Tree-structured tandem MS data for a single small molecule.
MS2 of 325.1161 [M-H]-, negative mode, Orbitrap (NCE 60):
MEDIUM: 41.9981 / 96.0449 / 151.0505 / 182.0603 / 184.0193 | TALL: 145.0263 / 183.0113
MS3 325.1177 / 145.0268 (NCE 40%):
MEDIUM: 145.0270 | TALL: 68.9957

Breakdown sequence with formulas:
C16H16F3N2O2-, minus C9H12N2O2 gives C7H4F3-
FORMULA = C16H17F3N2O2
SMILES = O=C(NC1CC1)C1CCCN1C(=O)c1cccc(C(F)(F)F)c1
